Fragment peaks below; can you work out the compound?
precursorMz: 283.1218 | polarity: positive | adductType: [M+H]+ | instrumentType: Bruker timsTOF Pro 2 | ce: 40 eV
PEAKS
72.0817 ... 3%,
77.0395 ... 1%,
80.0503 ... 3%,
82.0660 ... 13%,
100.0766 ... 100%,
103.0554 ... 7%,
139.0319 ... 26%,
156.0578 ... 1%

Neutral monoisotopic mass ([M+H]+): 283.1218 - 1.0073 = 282.1145 Da
Formula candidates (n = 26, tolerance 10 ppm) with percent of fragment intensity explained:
C12H18N4O2S -1.9 ppm, 100%
C9H16F2N4O4 +2.0 ppm, 100%
C14H19ClN2O2 +3.6 ppm, 100%
Tie-break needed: C14H19ClN2O2 = C12H18N4O2S on fragment coverage. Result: C14H19ClN2O2 (+3.6 ppm, RDBE 6).
Subformula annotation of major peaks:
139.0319 C8H8Cl+, loss of C6H12N2O2
103.0554 C8H7+, loss of C6H13ClN2O2
100.0766 C5H10NO+, loss of C9H10ClNO
82.0660 C5H8N+, loss of C9H12ClNO2
80.0503 C5H6N+, loss of C9H14ClNO2
72.0817 C4H10N+, loss of C10H10ClNO2
Here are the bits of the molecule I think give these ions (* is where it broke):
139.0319 *CCc1ccccc1Cl
103.0554 *CCc1ccccc1*
100.0766 *C1NCCOC1C
Structure: CC1OCCNC1C(=O)NCCc1ccccc1Cl (C14H19ClN2O2).
Because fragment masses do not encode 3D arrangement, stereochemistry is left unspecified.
